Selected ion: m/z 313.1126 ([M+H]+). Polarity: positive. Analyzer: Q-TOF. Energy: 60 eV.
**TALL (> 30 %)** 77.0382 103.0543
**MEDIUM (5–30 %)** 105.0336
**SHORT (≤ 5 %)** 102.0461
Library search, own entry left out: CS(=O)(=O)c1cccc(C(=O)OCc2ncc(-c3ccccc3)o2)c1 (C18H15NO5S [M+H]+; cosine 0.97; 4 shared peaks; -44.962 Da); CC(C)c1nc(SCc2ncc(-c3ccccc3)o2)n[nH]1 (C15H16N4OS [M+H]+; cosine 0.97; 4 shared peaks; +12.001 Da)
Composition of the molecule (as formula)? C16H16N4OS
Hallmark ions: 77.0382 = phenyl
Sum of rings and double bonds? 11
Structure, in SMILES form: Cc1nnc(SCc2ncc(-c3ccccc3)o2)n1C1CC1
Chemical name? 4-cyclopropyl-3-methyl-5-{[(5-phenyl-1,3-oxazol-2-yl)methyl]sulfanyl}-4H-1,2,4-triazole
